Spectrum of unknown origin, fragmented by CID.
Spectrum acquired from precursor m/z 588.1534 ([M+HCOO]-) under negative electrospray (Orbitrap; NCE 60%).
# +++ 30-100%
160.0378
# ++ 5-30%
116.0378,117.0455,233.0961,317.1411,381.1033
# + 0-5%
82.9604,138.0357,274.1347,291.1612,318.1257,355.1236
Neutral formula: C26H24F3N5O3S
Compound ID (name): PTUPB
Structure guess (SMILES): NS(=O)(=O)c1ccc(-n2nc(CCCNC(=O)Nc3ccc(C(F)(F)F)cc3)cc2-c2ccccc2)cc1
